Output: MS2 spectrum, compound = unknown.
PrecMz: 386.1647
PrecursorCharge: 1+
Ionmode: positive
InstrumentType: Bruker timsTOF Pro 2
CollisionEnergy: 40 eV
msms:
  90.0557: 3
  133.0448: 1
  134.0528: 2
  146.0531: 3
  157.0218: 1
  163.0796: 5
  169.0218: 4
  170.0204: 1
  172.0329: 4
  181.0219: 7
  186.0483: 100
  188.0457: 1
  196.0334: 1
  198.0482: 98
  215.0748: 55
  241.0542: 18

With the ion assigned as [M+H]+, the free molecule has mass 386.1647 - 1.0073 = 385.1574.
Of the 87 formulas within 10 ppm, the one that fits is C18H25ClFN3O3 (+1.5 ppm, RDBE 7).
Peak-by-peak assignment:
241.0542 C11H11ClFN2O+, loss of C7H15NO2
215.0748 C10H13ClFN2+, loss of C8H13NO3
198.0482 C10H10ClFN+, loss of C8H16N2O3
186.0483 C9H10ClFN+, loss of C9H16N2O3
181.0219 C10H7ClF+, loss of C8H19N3O3
The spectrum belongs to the C18H25ClFN3O3 compound CC(C)(C)N1CCC(NC(=O)NCCC(=O)O)C1c1ccc(Cl)c(F)c1.
